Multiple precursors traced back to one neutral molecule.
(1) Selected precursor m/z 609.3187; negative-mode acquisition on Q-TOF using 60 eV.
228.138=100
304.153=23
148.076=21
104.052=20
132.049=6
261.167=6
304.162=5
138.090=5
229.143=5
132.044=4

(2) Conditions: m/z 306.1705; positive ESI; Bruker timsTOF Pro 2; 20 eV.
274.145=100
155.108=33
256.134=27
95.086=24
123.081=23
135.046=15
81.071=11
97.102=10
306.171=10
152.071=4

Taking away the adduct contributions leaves 305.1630 from 609.3187 as [2M-H]-, 305.1632 from 306.1705 as [M+H]+.
1. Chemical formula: C17H23NO4
2. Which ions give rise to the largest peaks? from the [2M-H]- precursor, 304.153 C17H22NO4-, 228.138 C15H18NO-, 148.076 C9H10NO-, 132.044 C8H6NO-, 104.052 C7H6N-
3. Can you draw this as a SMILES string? COC1CCCC(CC(=O)NCc2cccc(C(=O)O)c2)C1
